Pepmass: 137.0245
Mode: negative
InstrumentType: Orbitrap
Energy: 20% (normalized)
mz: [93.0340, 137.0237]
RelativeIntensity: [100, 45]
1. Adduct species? [M-H]-
2. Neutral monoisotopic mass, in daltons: 138.0317
3. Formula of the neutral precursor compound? C7H6O3
4. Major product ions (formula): 93.0340 C6H5O-
5. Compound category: Benzoic acids and derivatives
6. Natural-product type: Shikimates and Phenylpropanoids; Phenolic acids (C6-C1)
7. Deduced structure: c1cccc(C(=O)O)c1O
8. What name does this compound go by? salicylic acid
9. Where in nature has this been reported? Nicotiana tabacum, Filipendula ulmaria and others
